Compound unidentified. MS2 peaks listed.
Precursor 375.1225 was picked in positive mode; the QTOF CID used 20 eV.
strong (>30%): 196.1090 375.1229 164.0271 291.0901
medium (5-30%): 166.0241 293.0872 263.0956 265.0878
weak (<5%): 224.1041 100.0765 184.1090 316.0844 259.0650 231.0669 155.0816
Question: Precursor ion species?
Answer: [M+H]+
Question: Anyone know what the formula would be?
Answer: C18H19ClN4O3
Question: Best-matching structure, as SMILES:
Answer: COC1CC(c2nnc(C)o2)N(C(=O)Cn2ccc3ccc(Cl)cc32)C1
